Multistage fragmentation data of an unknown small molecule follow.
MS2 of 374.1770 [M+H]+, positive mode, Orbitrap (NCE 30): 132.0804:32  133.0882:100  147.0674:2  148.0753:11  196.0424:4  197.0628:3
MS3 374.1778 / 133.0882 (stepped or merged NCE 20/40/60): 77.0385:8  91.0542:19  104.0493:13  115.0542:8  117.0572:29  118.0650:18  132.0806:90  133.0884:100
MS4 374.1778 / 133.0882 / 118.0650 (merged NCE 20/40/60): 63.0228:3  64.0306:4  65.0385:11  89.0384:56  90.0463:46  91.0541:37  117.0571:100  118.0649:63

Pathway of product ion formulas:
C21H28NO3S+, minus C12H17O3S gives C9H11N+, minus CH3 gives C8H8N+
Q: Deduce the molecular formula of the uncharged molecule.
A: C21H27NO3S
Q: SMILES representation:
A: c12ccccc1CCCN2S(=O)(=O)c1cc(C(C)C)c(C)cc1OCC
